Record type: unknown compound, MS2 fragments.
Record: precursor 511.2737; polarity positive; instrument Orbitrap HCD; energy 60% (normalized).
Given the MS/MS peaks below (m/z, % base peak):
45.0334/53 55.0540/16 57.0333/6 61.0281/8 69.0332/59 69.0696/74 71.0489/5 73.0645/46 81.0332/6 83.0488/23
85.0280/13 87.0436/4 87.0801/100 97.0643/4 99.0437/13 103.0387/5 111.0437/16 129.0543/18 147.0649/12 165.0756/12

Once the [M+H]+ adduct is accounted for, M = 511.2737 - 1.0073 = 510.2664 Da.
For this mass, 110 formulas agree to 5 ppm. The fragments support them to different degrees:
C22H37F3N4O6 -0.2 ppm, 100%
C20H34N10O6 +0.3 ppm, 100%
C23H42O12 -2.4 ppm, 100%
Equal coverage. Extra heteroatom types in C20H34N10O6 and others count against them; C23H42O12 stands (-2.4 ppm, RDBE 3).
The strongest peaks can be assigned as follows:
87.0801 C5H11O+, loss of C18H32O11
73.0645 C4H9O+, loss of C19H34O11
69.0696 C5H9+, loss of C18H34O12
69.0332 C4H5O+, loss of C19H38O11
45.0334 C2H5O+, loss of C21H38O11
Which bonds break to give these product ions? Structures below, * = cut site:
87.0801 *C(O)C(C)CC
What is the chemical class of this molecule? Organic acids and derivatives > Peptidomimetics > Depsipeptides
Compound: CCC(C)C(O)C(=O)OC(C(=O)OC(C(=O)OCC(O)C(O)C(O)C(O)CO)C(C)CC)C(C)C; Formula: C23H42O12
